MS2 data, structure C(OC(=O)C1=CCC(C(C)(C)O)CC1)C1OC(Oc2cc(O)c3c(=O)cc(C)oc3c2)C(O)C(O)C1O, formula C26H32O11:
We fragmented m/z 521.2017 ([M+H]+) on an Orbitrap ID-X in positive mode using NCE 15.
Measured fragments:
large [above 30% of base peak]: m/z 149.0962,193.0497,503.1906
medium [5-30%]: m/z 167.1068,293.1386,311.1494
